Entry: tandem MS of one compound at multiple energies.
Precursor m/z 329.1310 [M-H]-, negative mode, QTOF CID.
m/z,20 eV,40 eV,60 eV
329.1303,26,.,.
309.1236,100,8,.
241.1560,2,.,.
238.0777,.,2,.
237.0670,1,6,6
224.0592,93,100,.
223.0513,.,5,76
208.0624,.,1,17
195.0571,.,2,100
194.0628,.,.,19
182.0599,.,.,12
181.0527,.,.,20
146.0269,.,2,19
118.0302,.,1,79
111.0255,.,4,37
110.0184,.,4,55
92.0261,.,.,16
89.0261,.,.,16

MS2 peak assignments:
309.1236 C18H17N2O3-; 224.0592 C13H8N2O2-; 223.0513 C13H7N2O2-; 208.0624 C13H8N2O-; 194.0628 C10H9FNO2-; 182.0599 C12H8NO-; 181.0527 C12H7NO-; 118.0302 C7H4NO-
Elemental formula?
C18H19FN2O3
Elucidated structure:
O=C(c1c(O)cccc1F)N(Cc1ccncc1)CC1CCCO1
